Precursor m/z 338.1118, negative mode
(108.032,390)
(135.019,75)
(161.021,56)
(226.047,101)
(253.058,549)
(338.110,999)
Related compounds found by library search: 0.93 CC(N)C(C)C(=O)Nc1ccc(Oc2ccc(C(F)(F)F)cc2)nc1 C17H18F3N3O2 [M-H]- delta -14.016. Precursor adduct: [M-H]-. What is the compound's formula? C16H16F3N3O2. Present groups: amide; primary amine; benzene ring; pyridine; trifluoromethyl. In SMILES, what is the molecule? CC(N)CC(=O)Nc1ccc(Oc2ccc(C(F)(F)F)cc2)nc1. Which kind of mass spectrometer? Orbitrap ID-X. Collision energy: stepped or merged NCE 20/45/60.
